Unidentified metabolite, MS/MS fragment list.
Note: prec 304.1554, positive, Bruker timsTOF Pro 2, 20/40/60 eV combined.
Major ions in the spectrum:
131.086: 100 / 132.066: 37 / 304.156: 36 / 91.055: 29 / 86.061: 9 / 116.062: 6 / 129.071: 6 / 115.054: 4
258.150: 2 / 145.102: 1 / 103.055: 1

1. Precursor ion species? [M+H]+
2. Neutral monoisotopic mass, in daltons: 303.1471
3. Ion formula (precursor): C17H22NO4+
4. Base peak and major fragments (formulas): 132.066 C5H10NO3+, 131.086 C10H11+, 116.062 C9H8+, 91.055 C7H7+, 86.061 C4H8NO+
5. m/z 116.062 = C9H8+
6. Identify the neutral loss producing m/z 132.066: C12H12O
7. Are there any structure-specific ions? 91.055 = benzyl/tropylium
8. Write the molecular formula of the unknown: C17H21NO4
9. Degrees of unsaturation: 8
10. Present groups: carboxylic acid; amide; benzene ring; morpholine
11. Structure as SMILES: O=C(O)C1CN(C(=O)CC2CCCc3ccccc32)CCO1
